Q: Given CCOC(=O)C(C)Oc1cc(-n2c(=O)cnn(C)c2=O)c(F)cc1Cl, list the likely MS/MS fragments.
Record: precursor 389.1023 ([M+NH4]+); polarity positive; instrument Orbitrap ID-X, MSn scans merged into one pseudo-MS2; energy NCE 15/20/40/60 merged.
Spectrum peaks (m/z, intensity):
298.0390	100 "C12H10ClFN3O3+"
214.0066	31
372.0757	20 "C15H16ClFN3O5+"
143.0057	9 "C7H5ClF+"
150.0348	7
168.0011	7
178.0299	6
198.0117	6
57.0446	6
151.0427	6
101.0344	5
122.0400	5
179.0376	5
132.0243	4
186.0116	4
195.9959	4
135.0479	3
225.0226	3
226.0305	3
270.0441	3 "C11H10ClFN3O2+"
